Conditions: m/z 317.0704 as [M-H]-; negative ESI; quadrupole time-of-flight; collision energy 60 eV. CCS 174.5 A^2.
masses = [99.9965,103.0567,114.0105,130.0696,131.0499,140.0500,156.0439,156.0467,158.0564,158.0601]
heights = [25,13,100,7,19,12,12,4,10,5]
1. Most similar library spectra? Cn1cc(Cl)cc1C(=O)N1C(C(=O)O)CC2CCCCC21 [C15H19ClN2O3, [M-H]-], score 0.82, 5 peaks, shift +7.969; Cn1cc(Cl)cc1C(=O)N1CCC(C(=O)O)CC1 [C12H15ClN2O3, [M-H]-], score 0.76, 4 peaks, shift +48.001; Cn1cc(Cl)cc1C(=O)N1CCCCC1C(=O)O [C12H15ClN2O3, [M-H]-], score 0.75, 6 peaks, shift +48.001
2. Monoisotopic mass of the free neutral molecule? 318.0771
3. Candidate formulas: C9H14F4N4O2S (+1.0 ppm), C16H15ClN2O3 (+1.7 ppm), C14H17ClF2N2S (+2.4 ppm), C12H19ClF3O2P (+4.2 ppm), C11H21ClF2N2S2 (-8.2 ppm); 76 CHNOPSFCl formulas within 10 ppm
4. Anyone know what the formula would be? C16H15ClN2O3
5. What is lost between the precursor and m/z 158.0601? C6H6ClNO2
6. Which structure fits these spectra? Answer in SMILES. Cn1cc(Cl)cc1C(=O)N1Cc2ccccc2CC1C(=O)O
